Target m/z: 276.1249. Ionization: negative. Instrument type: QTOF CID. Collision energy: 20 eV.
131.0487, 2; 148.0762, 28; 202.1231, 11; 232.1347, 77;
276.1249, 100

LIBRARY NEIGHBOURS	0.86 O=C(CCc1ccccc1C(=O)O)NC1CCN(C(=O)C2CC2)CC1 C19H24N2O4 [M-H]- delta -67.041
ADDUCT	[M-H]-
CANDIDATE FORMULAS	C8H16F5N5 (-1.5 ppm), C16H15N5 (-2.1 ppm), C15H19NO4 (+2.8 ppm), C13H24FNS2 (-4.5 ppm), C6H18F3N7S (+9.1 ppm); 16 CHNOPSFCl formulas within 10 ppm
FORMULA	C15H19NO4
SMILES	CC1(NC(=O)CCc2ccc(C(=O)O)cc2)CCOC1
